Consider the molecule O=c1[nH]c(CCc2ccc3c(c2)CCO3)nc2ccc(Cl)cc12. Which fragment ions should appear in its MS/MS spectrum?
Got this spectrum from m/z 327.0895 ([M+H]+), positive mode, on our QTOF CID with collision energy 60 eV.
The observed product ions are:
mz_array = { 77.039,79.054,103.054,105.070,115.054,133.065 };
intensity_array = { 217,252,180,360,50,1000 };
ion = ["C6H5+","C6H7+","C8H7+","C8H9+","C9H7+","C9H9O+"]
